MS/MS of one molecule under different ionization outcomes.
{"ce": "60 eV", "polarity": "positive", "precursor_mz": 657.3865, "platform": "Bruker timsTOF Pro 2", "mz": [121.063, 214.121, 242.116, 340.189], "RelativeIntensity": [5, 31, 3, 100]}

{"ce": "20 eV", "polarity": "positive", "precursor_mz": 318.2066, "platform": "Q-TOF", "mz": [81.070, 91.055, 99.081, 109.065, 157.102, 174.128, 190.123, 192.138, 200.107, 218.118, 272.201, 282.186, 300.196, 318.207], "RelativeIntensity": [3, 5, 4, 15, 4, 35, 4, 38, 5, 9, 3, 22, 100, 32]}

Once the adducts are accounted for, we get 317.1986 from 657.3865 as [2M+Na]+; 317.1993 from 318.2066 as [M+H]+.
formula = C19H27NO3
fragments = from the [2M+Na]+ precursor, 340.189 C19H27NNaO3+, 242.116 C13H17NNaO2+, 214.121 C12H17NNaO+, 121.063 C6H10NaO+
smiles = C1CCN(C(=O)C2(O)CCCCC2)CC1(CO)c1ccccc1
